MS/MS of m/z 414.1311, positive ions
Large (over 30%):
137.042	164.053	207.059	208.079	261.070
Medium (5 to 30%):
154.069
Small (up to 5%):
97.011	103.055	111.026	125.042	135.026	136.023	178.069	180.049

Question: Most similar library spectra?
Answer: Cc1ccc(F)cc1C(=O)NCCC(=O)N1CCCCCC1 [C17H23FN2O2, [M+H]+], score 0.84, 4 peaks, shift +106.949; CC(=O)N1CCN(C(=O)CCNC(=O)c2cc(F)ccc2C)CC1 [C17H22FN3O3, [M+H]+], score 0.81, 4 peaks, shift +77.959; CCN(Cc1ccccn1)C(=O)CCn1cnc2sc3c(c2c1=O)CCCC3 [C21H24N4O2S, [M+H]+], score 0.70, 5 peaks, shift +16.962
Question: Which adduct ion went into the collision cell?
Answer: [M+H]+
Question: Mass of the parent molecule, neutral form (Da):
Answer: 413.1232
Question: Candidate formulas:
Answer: C19H17F2N7S (+1.0 ppm), C21H23N3O2S2 (+1.6 ppm), C17H24F4NO2PS (+8.9 ppm); 178 CHNOPSFCl formulas within 10 ppm
Question: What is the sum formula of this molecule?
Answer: C21H23N3O2S2
Question: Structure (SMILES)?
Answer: CC1c2ccsc2CCN1C(=O)CCn1cnc2sc3c(c2c1=O)CCCC3
Question: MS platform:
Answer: Bruker timsTOF Pro 2
Question: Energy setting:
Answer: 40 eV
Question: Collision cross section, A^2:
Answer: 197.2
